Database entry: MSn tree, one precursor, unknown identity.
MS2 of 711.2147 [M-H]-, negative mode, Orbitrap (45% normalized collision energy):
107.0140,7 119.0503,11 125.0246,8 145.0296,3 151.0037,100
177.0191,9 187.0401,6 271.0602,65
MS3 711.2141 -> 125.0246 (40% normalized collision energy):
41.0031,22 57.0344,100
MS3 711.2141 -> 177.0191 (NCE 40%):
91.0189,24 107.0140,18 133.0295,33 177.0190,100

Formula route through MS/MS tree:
C32H39O18- -(C26H34O15)-> C6H5O3-
C32H39O18- -(C23H34O14)-> C9H5O4-
Neutral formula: C32H40O18. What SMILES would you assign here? CC1OC(OC2C(Oc3cc(O)c4c(c3)OC(c3ccc(O)cc3)CC4=O)OC(COC3OCC(O)C(O)C3O)C(O)C2O)C(O)C(O)C1O. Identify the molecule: Theaflavanoside II. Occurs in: Camellia sinensis.
